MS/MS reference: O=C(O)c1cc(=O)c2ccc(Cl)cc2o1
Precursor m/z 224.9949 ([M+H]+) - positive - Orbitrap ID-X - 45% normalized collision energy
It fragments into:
mz: [129.0106, 125.0156, 181.0059, 224.9960, 154.9900, 68.9972, 53.0023, 118.0416, 89.0388, 197.0008, 110.9995]
intensity: [100, 81, 68, 48, 31, 17, 11, 8, 8, 7, 6]
